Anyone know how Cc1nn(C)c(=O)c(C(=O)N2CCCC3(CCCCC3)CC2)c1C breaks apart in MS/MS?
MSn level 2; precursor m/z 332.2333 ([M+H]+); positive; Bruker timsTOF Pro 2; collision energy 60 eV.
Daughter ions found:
peak mz int
1 80.050 30
2 92.050 8
3 108.045 55
4 109.076 5
5 136.040 100
6 137.072 44
7 165.067 60
8 168.175 2
